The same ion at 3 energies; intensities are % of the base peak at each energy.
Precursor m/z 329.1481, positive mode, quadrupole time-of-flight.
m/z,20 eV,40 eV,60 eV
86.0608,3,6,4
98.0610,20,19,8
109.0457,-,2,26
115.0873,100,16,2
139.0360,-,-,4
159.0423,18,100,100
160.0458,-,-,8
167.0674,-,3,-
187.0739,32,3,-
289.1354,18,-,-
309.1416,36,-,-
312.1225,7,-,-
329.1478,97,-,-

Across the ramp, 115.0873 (C5H11N2O+) is the base peak at the low end and 159.0423 (C8H6F3+) at the high end.
1. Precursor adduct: [M+H]+
2. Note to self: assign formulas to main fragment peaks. 309.1416 C16H19F2N2O2+; 289.1354 C16H18FN2O2+; 187.0739 C10H10F3+; 159.0423 C8H6F3+; 115.0873 C5H11N2O+; 98.0610 C5H8NO+
3. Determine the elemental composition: C16H19F3N2O2
4. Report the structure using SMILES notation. CC(Cc1ccc(C(F)(F)F)cc1)C(=O)N1CCC(C(N)=O)C1
